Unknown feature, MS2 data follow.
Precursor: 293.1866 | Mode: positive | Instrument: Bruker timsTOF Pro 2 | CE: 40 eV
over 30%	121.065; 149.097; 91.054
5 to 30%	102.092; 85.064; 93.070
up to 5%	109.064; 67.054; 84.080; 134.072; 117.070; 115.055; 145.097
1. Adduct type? [M+H]+
2. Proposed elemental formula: C16H24N2O3
3. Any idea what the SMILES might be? COc1ccccc1C(C)(C)NC(=O)NCC1CCCO1
